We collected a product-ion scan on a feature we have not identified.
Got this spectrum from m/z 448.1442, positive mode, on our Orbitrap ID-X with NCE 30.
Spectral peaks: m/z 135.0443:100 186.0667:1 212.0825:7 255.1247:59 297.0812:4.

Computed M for [M+H]+: 448.1442 - 1.0073 = 447.1369
Taking C23H21N5O3S from the 122 candidates at 5 ppm (+0.9 ppm error, RDBE 16).
Here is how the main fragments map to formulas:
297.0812 C15H13N4OS+, loss of C8H9NO2
255.1247 C14H15N4O+, loss of C9H7NO2S
212.0825 C12H10N3O+, loss of C11H12N2O2S
135.0443 C8H7O2+, loss of C15H15N5OS; methylenedioxybenzyl or methoxybenzoyl
The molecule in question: Amuvatinib (C23H21N5O3S), SMILES n1cnc2c(oc3ccccc32)c1N1CCN(C(=S)NCc2ccc3c(c2)OCO3)CC1.
